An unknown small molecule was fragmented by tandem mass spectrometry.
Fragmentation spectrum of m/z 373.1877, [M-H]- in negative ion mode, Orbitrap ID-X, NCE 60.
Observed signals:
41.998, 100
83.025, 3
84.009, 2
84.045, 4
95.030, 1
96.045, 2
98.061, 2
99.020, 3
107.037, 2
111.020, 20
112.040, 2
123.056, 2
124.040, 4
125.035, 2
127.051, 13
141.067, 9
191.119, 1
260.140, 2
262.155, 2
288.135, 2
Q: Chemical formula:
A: C19H26N4O4
Q: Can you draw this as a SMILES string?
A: COc1ccccc1N1CCC(NC(=O)CN2C(=O)NC(C)(C)C2=O)CC1
